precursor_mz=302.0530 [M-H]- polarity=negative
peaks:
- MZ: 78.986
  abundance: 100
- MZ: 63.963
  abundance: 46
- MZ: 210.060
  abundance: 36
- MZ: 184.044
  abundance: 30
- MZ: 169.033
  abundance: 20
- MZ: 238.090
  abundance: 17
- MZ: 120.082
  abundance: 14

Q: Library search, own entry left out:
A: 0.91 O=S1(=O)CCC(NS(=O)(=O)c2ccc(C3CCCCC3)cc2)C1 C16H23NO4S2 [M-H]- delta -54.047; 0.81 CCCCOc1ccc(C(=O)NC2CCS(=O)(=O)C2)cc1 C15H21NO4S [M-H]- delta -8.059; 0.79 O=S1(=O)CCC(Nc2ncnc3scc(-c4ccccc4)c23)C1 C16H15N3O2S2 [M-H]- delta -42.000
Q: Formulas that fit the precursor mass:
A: C12H17NO4S2 (+1.2 ppm), C8H10F5N5S (+8.5 ppm), C12H9F4N3O2 (-9.3 ppm); 53 CHNOPSFCl formulas within 10 ppm
Q: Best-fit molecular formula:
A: C12H17NO4S2
Q: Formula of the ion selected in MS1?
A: C12H16NO4S2-
Q: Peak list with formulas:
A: 238.090 C12H16NO2S-; 210.060 C10H12NO2S-; 184.044 C8H10NO2S-; 169.033 C8H9O2S-; 78.986 CH3O2S-; 63.963 O2S-
Q: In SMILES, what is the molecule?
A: CCc1ccc(S(=O)(=O)NC2CCS(=O)(=O)C2)cc1
Q: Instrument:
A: Bruker timsTOF Pro 2
Q: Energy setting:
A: 40 eV
Q: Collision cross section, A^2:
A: 169.4
